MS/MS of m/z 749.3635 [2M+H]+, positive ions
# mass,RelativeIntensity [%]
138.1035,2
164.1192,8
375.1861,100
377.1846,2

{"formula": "C19H26N4O2S", "fragments": "164.1192 C9H14N3+", "smiles": "C1CCCCc2nnc(C(C)NS(=O)(=O)c3ccc4c(c3)CCCC4)n21", "instrument": "Bruker timsTOF Pro 2", "collision_energy": "20/40/60 eV combined", "ccs": "276.7"}
